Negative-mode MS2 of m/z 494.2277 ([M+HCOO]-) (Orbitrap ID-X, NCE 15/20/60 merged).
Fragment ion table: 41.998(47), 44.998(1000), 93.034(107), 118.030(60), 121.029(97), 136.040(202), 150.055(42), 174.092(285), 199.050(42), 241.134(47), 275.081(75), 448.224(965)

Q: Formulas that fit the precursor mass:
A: C26H34ClF2NO (-0.4 ppm), C18H32FN5O7 (+2.0 ppm), C26H31N3O4 (-4.4 ppm); 58 CHNOPSFCl formulas within 5 ppm
Q: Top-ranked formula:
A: C26H31N3O4
Q: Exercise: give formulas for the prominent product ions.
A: 275.081 C17H11N2O2-; 174.092 C11H12NO-; 136.040 C7H6NO2-; 121.029 C7H5O2-; 93.034 C6H5O-
Q: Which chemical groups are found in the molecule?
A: amide, methoxy, benzene ring, piperidine
Q: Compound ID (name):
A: N-[2-(2-METHOXYBENZOYL)-3-(PIPERIDINE-1-CARBONYL)-1,2,3,4-TETRAHYDROISOQUINOLIN-7-YL]PROPANAMIDE
Q: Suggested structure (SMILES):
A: CCC(=O)Nc1ccc2c(c1)CN(C(=O)c1ccccc1OC)C(C(=O)N1CCCCC1)C2
